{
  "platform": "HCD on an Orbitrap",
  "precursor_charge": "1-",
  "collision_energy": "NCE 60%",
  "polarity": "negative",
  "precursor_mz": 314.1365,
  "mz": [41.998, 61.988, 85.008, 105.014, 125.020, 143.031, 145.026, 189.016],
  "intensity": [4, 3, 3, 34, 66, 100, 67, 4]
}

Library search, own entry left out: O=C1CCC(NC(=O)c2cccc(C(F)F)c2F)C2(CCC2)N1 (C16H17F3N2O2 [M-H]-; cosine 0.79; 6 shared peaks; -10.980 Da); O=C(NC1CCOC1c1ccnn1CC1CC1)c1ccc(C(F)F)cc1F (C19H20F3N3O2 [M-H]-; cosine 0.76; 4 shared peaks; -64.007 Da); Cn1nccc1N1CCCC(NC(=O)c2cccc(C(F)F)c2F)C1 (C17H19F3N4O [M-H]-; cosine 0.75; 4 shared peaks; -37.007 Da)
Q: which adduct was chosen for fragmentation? [M-H]-
What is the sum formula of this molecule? C16H20F3NO2
Motif-indicating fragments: 41.998 = cyanate
Deduced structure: CC(C)(NC(=O)c1ccc(C(F)F)c(F)c1)C1CCOCC1
